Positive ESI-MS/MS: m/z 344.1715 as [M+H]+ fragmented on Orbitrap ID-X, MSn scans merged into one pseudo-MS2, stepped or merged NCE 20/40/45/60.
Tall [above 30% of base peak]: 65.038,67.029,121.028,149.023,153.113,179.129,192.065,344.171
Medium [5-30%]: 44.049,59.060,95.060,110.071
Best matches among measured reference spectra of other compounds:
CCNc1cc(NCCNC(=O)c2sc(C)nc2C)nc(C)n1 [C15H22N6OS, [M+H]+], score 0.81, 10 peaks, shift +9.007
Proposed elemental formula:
C17H21N5O3
Fragmentation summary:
179.129 C9H15N4+; 149.023 C8H5O3+; 65.038 C5H5+
Which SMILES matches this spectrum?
c1cc2c(cc1C(=O)NCCNc1cc(NCC)nc(C)n1)OCO2
